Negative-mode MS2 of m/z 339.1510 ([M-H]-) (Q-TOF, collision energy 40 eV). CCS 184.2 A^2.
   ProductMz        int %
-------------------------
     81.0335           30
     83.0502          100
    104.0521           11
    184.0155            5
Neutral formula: C20H21FN2O2
Which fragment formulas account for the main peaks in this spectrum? 83.0502 C5H7O-; 81.0335 C5H5O-
Compound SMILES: Cc1cc(F)ccc1NC(=O)C(c1ccccc1)N1CCCCC1=O
